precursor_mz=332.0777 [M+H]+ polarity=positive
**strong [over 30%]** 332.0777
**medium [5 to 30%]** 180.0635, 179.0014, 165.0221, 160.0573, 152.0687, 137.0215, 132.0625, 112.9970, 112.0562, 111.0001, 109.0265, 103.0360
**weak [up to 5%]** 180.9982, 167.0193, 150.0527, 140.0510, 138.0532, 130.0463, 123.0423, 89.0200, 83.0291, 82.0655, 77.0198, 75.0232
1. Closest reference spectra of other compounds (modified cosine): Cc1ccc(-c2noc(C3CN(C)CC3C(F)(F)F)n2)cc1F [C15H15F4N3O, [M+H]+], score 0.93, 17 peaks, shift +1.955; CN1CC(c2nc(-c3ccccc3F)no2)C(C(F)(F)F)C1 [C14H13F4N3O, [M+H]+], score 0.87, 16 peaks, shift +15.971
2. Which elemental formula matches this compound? C14H13ClF3N3O
3. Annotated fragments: 152.0687 C6H9F3N+, 112.0562 C6H7FN+, 111.0001 C6H4Cl+
4. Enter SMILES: CN1CC(c2nc(-c3cccc(Cl)c3)no2)C(C(F)(F)F)C1
5. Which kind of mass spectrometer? Bruker timsTOF Pro 2
6. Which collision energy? stepped 20/40/60 eV
7. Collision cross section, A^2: 177.3
